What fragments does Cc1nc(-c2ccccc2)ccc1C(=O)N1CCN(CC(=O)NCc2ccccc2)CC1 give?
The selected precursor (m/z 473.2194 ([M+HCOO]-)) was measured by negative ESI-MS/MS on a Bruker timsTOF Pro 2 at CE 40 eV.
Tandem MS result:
strong (>30%): 168.082 189.105 427.216
medium (5-30%): 188.106 189.065 193.082 211.088 237.102 294.161 358.155
weak (<5%): 132.042 300.119
